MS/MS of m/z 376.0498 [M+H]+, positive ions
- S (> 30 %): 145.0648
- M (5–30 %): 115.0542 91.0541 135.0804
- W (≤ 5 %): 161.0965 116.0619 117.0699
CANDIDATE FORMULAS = C10H16ClF5NO4P (-0.1 ppm), C19H15Cl2NO3 (-1.0 ppm), C10H8ClF6N7 (-2.3 ppm), C9H9F4N5O7 (-3.4 ppm), C15H16ClFNO5P (-3.6 ppm); 77 CHNOPSFCl formulas within 5 ppm
FORMULA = C19H15Cl2NO3
FRAGMENTS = 145.0648 C10H9O+, 115.0542 C9H7+, 91.0541 C7H7+
SMILES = Clc1ccc(Cl)c2c1C(O)(CC(=O)c1ccc(C3CC3)cc1)C(=O)N2
INSTRUMENT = Orbitrap ID-X
COLLISION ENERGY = stepped or merged NCE 20/30/60
